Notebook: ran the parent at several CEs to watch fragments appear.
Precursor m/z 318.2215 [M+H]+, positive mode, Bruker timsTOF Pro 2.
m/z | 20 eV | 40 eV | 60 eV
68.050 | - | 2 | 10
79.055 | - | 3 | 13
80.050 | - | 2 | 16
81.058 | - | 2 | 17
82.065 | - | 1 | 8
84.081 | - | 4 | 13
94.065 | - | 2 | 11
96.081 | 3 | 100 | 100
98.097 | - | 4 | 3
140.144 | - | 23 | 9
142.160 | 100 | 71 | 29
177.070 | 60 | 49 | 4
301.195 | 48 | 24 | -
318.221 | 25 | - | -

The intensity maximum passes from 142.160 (C9H20N+) at low energy to 96.081 (C6H10N+) at high energy.
Give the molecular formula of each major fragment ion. 301.195 C15H29N2O2S+; 142.160 C9H20N+; 140.144 C9H18N+; 96.081 C6H10N+; 94.065 C6H8N+; 84.081 C5H10N+; 81.058 C5H7N+; 80.050 C5H6N+. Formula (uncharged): C15H31N3O2S. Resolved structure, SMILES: C1CC(CN)CCN1S(=O)(=O)N1CCC(C(C)(C)C)CC1. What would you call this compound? 1-{1-[(4-tert-butylpiperidin-1-yl)sulfonyl]piperidin-4-yl}methanamine.
